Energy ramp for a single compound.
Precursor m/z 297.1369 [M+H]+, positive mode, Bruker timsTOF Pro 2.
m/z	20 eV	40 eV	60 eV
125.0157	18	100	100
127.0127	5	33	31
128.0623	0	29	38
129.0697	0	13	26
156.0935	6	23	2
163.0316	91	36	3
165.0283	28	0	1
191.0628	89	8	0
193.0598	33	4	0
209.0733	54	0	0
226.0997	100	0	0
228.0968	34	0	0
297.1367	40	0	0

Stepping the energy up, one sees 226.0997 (C12H17ClNO+) lose its lead to 125.0157 (C7H6Cl+).
Which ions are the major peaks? 226.0997 C12H17ClNO+, 209.0733 C12H14ClO+, 191.0628 C12H12Cl+, 163.0316 C10H8Cl+, 156.0935 C12H12+, 129.0697 C10H9+, 128.0623 C10H8+, 125.0157 C7H6Cl+
What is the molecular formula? C15H21ClN2O2
Output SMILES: C(C)NC(=O)NCC1(c2cccc(Cl)c2)CCOCC1
